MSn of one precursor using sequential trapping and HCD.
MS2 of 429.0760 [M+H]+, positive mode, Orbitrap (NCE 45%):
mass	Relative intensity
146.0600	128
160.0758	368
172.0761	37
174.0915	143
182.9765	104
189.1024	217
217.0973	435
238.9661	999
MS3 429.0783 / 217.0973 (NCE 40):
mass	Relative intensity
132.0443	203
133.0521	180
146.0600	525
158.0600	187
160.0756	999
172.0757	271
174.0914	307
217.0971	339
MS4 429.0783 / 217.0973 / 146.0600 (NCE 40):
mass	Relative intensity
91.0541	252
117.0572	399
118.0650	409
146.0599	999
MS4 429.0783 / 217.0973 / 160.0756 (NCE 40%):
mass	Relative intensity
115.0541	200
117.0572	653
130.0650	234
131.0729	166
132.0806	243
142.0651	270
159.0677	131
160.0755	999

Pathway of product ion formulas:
C22H19Cl2N2O3+, minus C10H6Cl2O gives C12H13N2O2+, minus C3H5NO gives C9H8NO+
C22H19Cl2N2O3+, minus C10H6Cl2O gives C12H13N2O2+, minus C2H3NO gives C10H10NO+
1. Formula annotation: C22H18Cl2N2O3
2. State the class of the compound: Lupin alkaloids / Cytisine and derivatives
3. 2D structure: O=C(c1ccc(-c2c(Cl)cccc2Cl)o1)N1CC2CC(C1)c1cccc(=O)n1C2
